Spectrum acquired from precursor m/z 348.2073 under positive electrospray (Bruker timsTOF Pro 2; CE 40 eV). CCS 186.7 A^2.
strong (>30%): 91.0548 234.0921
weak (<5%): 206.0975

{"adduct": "[M+H]+", "formula": "C22H25N3O", "diagnostic_ions": "91.0548 = benzyl/tropylium", "smiles": "c1cccc(Cn2cc(C(=O)N3CCNC(C)(C)C3)c3ccccc32)c1"}
